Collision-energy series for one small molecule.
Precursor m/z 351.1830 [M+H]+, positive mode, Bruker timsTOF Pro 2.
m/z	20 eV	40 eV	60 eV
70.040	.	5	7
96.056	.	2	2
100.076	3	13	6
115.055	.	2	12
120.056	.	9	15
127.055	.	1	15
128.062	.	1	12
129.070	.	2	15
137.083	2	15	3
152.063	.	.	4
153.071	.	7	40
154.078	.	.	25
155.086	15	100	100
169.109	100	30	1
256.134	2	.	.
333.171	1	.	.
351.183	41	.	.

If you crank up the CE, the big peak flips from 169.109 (C7H13N4O+) to 155.086 (C12H11+).
Note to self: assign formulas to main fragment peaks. 169.109 C7H13N4O+, 155.086 C12H11+, 154.078 C12H10+, 153.071 C12H9+, 137.083 C6H9N4+, 129.070 C10H9+, 128.062 C10H8+, 127.055 C10H7+. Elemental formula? C20H22N4O2. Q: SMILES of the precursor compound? COC1CC(c2ncn[nH]2)N(C(=O)C(C)c2ccc3ccccc3c2)C1.
